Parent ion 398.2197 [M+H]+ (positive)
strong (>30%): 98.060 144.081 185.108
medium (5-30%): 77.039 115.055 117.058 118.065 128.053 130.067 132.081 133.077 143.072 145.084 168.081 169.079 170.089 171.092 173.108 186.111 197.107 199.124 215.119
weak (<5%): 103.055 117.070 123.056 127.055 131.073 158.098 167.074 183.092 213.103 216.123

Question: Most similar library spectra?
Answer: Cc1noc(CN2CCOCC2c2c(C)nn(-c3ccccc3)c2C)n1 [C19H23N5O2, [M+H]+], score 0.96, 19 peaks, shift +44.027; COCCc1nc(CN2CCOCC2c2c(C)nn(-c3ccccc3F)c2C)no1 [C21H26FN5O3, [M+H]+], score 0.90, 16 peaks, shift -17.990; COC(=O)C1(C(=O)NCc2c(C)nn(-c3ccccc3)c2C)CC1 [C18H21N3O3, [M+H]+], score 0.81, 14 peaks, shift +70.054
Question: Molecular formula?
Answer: C21H27N5O3
Question: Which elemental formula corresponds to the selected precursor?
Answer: C21H28N5O3+
Question: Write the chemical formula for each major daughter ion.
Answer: 215.119 C13H15N2O+; 199.124 C13H15N2+; 185.108 C12H13N2+; 173.108 C11H13N2+; 98.060 C5H8NO+
Question: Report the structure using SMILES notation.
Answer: C1OCCN(Cc2noc(CCOC)n2)C1c1c(C)nn(-c2ccccc2)c1C
Question: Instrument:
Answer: Bruker timsTOF Pro 2
Question: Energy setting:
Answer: 60 eV
Question: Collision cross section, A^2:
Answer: 183.9
